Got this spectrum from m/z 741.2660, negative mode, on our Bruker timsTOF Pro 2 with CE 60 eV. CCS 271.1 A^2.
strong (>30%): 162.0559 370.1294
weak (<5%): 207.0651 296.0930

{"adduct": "[2M-H]-", "formula": "C20H21NO6", "rdbe": "11", "smiles": "COc1ccc(C(CC(=O)O)NC(=O)c2ccc3c(c2)CCO3)cc1OC"}
